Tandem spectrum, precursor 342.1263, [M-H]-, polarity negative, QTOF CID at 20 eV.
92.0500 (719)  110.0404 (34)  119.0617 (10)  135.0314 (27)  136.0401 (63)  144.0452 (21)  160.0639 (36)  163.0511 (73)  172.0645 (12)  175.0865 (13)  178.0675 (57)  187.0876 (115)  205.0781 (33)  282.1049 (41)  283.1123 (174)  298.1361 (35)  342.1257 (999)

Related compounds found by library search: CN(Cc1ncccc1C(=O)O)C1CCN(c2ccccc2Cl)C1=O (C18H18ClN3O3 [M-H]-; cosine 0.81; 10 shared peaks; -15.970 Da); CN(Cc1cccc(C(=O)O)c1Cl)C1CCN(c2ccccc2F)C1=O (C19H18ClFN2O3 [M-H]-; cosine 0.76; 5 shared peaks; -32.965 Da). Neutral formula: C18H18FN3O3. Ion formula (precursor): C18H17FN3O3-. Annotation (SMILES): c1ccc(C(=O)O)c(CN(C)C2CCN(c3ccccc3F)C2=O)n1.
